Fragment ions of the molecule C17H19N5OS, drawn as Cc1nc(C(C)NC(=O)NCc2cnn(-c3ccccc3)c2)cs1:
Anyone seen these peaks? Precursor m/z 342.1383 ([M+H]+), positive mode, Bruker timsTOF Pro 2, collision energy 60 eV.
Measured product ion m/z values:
BIG PEAKS [30-100%]: 126.0379 [C6H8NS+] / 85.0117. MID-SIZE PEAKS [5-30%]: 157.0766 [C10H9N2+] / 77.0395 [C6H5+] / 130.0657 / 128.0502 [C9H6N+] / 104.0501 / 117.0578 / 103.0548 / 142.0533 [C9H6N2+] / 156.0690 [C10H8N2+] / 129.0491 [C5H9N2S+]. SMALL PEAKS [0-5%]: 140.0499 [C10H6N+] / 145.0767 [C9H9N2+] / 155.0612 [C10H7N2+] / 118.0533.
Collision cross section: 183.3
